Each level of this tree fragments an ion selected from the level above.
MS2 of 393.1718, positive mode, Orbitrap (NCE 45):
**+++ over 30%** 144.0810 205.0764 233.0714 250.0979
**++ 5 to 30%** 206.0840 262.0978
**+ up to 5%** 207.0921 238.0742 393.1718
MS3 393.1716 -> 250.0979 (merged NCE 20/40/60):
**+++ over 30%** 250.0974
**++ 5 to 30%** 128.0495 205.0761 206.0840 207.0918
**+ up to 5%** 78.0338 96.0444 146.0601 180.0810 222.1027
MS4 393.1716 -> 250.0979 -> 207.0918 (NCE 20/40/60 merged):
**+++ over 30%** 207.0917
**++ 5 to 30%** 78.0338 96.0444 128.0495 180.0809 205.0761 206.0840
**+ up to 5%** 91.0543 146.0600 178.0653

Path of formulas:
C25H21N4O+ -(C10H9N)-> C15H12N3O+ -(CHNO)-> C14H11N2+
{"adduct": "[M+H]+", "formula": "C25H20N4O", "smiles": "c1ccc2[nH]cc(CCNC(=O)c3cc(-c4ccccn4)nc4ccccc34)c2c1"}
